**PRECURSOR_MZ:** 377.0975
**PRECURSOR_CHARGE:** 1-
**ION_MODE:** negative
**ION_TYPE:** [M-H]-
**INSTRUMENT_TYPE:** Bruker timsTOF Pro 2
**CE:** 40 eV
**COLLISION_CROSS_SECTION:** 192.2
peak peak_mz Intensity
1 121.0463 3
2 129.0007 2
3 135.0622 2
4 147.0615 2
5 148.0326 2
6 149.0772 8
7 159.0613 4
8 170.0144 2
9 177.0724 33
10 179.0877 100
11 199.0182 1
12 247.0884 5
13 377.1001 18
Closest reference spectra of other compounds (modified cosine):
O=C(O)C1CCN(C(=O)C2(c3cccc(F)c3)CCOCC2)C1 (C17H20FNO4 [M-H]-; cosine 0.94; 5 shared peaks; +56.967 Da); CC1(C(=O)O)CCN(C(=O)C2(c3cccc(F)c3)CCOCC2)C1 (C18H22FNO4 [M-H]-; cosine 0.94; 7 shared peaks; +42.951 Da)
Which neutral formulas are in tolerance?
C18H19FN2O4S (-0.5 ppm), C14H28Cl2O5S (+3.5 ppm), C14H18F3N4O3P (-5.5 ppm); 150 CHNOPSFCl formulas within 10 ppm
Molecular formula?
C18H19FN2O4S
Major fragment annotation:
179.0877 C11H12FO-, 177.0724 C11H10FO-, 159.0613 C11H8F-, 149.0772 C10H10F-, 121.0463 C8H6F-
Anyone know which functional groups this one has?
ester, amide, benzene ring, thiazole, aryl fluoride
Which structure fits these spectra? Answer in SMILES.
CCOC(=O)c1csc(NC(=O)C2(c3cccc(F)c3)CCOCC2)n1
